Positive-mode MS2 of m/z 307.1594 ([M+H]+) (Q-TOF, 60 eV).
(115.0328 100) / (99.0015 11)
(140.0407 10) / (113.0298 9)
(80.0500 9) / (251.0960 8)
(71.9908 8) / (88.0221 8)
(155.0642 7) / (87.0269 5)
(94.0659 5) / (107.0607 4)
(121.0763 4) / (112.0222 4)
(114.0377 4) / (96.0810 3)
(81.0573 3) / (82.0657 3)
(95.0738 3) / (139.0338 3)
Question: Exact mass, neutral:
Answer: 306.1514
Question: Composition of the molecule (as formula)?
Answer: C15H22N4OS
Question: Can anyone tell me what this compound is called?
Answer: 7-{6-tert-butylimidazo[2,1-b][1,3,4]thiadiazol-2-yl}-2-oxa-7-azaspiro[4.4]nonane
Question: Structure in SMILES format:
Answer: CC(C)(C)c1cn2nc(N3CCC4(CCOC4)C3)sc2n1
